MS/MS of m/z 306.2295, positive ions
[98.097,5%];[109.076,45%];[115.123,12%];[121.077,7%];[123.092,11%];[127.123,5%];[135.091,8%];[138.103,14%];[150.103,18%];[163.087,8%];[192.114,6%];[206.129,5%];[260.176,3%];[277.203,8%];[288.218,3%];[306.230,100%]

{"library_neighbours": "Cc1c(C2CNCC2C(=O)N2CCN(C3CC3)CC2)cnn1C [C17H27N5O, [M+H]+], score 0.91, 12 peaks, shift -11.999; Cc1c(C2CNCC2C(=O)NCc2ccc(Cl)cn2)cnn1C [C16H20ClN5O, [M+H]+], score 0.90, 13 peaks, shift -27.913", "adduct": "[M+H]+", "formula": "C16H27N5O", "rdbe": "6", "groups": "amide; secondary amine; piperazine; pyrrolidine; pyrazole", "smiles": "CC1(C)CN(C(=O)C2CNCC2c2cnn(C)c2C)CCN1", "name": "1-[(3R,4S)-4-(1,5-dimethyl-1H-pyrazol-4-yl)pyrrolidine-3-carbonyl]-3,3-dimethylpiperazine", "instrument": "Bruker timsTOF Pro 2", "collision_energy": "stepped 20/40/60 eV", "ccs": "177.6"}
